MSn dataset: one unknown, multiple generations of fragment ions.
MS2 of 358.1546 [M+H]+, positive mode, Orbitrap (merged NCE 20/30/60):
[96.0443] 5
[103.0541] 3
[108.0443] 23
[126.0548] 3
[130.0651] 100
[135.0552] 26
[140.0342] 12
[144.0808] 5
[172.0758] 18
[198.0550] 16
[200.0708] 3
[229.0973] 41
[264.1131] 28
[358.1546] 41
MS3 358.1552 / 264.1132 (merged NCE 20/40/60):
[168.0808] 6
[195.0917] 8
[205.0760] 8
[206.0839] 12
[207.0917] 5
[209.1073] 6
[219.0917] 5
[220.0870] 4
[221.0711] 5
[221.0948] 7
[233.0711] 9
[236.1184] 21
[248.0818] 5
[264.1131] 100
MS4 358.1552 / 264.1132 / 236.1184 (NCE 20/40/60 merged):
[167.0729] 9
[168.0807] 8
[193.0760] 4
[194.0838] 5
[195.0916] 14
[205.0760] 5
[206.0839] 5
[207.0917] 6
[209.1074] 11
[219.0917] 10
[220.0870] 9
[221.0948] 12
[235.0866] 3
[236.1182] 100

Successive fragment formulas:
C22H20N3O2+, minus C6H6O gives C16H14N3O+, minus CO gives C15H14N3+
formula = C22H19N3O2
smiles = CN(Cc1cc2ccccc2[nH]1)C(=O)c1cnccc1Oc1ccccc1
